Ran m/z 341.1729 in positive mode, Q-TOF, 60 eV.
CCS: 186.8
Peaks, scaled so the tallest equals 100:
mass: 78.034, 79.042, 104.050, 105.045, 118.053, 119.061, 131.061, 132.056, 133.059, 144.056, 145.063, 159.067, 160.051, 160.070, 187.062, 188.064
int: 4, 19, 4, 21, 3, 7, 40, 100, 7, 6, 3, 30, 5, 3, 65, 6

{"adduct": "[M+H]+", "neutral_mass": "340.1648", "formula": "C17H20N6O2", "fragments": "187.062 C9H7N4O+; 159.067 C8H7N4+; 132.056 C7H6N3+; 105.045 C6H5N2+; 79.042 C5H5N+", "smiles": "C1CCC2C(=O)N(C)CC2N1C(=O)Nc1cnn(-c2ccncc2)c1"}
